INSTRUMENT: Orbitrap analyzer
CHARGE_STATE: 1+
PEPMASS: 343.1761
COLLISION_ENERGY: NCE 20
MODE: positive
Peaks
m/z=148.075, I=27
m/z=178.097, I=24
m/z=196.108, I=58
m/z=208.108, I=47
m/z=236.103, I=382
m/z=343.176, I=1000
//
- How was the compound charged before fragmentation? [M+H]+
- Which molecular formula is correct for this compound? C18H22N4O3
- Fragment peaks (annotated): 236.103 C11H14N3O3+, 208.108 C10H14N3O2+, 196.108 C9H14N3O2+
- Chemical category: Benzene and substituted derivatives / Anilides
- 2D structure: Cc1cc(=O)n(CC(=O)N(C)c2ccccc2)c(N2CCOCC2)n1
- Which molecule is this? N-METHYL-2-[4-METHYL-2-(MORPHOLIN-4-YL)-6-OXO-1,6-DIHYDROPYRIMIDIN-1-YL]-N-PHENYLACETAMIDE
